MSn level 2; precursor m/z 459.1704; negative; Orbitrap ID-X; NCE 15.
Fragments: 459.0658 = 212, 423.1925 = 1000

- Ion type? [M+Cl]-
- So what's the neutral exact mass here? 424.2012
- Provide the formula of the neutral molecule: C25H24N6O
- Can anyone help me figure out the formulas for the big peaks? 423.1925 C25H23N6O-
- Best-matching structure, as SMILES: C1CN(c2ccc3nc(-c4ccc5nc(-c6cccc(O)c6)[nH]c5c4)[nH]c3c2)CCN1C
- What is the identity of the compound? meta-Hoechst
